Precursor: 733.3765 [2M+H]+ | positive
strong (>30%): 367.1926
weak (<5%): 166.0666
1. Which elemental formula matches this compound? C21H23FN4O
2. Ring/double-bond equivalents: 12
3. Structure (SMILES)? c1(C)ccc(C)cc1-n1ncc(NC(=O)c2ccc(N(C)C)cc2F)c1C
4. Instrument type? Bruker timsTOF Pro 2
5. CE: 40 eV
6. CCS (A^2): 289.1
